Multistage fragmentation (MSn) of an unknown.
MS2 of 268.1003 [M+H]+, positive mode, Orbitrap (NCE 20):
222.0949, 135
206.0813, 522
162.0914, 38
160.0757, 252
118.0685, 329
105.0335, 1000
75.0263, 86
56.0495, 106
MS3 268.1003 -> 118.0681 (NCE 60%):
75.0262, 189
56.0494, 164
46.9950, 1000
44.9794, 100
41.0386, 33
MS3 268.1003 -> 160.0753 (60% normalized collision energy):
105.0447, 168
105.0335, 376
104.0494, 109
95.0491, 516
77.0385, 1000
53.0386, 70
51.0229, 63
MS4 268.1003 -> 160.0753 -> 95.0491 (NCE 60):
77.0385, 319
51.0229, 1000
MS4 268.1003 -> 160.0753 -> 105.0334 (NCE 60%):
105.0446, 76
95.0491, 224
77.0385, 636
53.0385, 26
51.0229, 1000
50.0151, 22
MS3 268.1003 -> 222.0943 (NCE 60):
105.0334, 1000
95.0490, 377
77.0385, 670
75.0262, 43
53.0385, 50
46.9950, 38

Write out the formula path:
C13H18NO3S+ -(C8H6O3)-> C5H12NS+
C13H18NO3S+ -(C3H8O2S)-> C10H10NO+ -(C3H5N)-> C7H5O+
C13H18NO3S+ -(CH2O2)-> C12H16NOS+
Q: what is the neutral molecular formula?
C13H17NO3S
Canonical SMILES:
CCSCCC(NC(=O)c1ccccc1)C(=O)O
